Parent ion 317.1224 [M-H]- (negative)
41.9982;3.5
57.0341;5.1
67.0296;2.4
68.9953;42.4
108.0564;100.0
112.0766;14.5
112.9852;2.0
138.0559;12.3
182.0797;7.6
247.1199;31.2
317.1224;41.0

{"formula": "C13H17F3N4O2", "fragments": "247.1199 C12H15N4O2-; 138.0559 C7H8NO2-; 112.0766 C6H10NO-; 108.0564 C5H6N3-; 68.9953 CF3-", "smiles": "Cc1nccc(NC(=O)N2CCCC(O)(C(F)(F)F)CC2)n1", "instrument": "Orbitrap ID-X", "collision_energy": "merged NCE 20/30/60"}
